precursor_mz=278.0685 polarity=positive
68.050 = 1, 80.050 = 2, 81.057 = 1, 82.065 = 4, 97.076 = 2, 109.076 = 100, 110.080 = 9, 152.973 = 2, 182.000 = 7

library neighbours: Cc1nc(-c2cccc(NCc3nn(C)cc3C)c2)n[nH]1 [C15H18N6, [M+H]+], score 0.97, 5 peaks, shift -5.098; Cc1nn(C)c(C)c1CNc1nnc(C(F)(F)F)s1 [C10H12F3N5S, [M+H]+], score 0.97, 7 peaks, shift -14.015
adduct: [M+H]+
formula: C9H10F3N5S
fragments: 182.000 C4H3F3N3S+; 109.076 C6H9N2+
smiles: Cc1c(CNc2nnc(C(F)(F)F)s2)cnn1C
instrument: Bruker timsTOF Pro 2
collision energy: 40 eV
ccs: 159.9
